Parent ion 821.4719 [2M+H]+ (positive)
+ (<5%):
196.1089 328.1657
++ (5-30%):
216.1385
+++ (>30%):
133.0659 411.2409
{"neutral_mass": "410.2318", "formula": "C23H30N4O3", "fragments": "411.2409 C23H31N4O3+; 216.1385 C14H18NO+; 133.0659 C9H9O+", "smiles": "Cc1cccc(C(=O)N2CCCC(n3ncc(N4CCC(O)CC4)cc3=O)C2)c1C", "instrument": "Bruker timsTOF Pro 2", "collision_energy": "60 eV", "ccs": "285.3"}
